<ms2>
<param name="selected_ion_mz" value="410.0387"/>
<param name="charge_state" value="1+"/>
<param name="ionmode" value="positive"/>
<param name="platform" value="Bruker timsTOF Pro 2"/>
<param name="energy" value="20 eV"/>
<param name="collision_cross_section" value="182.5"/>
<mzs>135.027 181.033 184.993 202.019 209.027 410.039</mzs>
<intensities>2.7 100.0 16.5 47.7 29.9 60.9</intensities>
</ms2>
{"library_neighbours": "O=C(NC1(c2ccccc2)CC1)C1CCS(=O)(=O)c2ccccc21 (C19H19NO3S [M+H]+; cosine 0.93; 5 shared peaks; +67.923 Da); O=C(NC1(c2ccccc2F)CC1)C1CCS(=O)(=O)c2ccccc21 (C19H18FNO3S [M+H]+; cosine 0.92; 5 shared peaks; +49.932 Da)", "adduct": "[M+H]+", "candidate_formulas": "C10H15F3N3O7PS (-1.5 ppm), C19H17Cl2NO3S (+2.0 ppm), C14H10F2N7O2PS (-2.0 ppm), C21H13FNO3PS (-5.8 ppm); 238 CHNOPSFCl formulas within 10 ppm", "formula": "C19H17Cl2NO3S", "smiles": "O=C(NC1(c2c(Cl)cccc2Cl)CC1)C1CCS(=O)(=O)c2ccccc21"}
